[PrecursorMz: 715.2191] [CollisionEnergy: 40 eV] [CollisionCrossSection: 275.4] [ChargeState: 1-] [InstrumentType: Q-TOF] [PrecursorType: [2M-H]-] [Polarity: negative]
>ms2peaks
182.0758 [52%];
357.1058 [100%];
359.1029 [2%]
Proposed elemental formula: C14H22N4O3S2. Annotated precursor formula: C28H43N8O6S4-. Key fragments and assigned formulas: 182.0758 C8H12N3S-. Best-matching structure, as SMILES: C1CC(NC(=O)Nc2nnc(C3CCCCC3)s2)CCS1(=O)=O. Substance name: 3-(5-cyclohexyl-1,3,4-thiadiazol-2-yl)-1-(1,1-dioxo-1lambda6-thian-4-yl)urea.
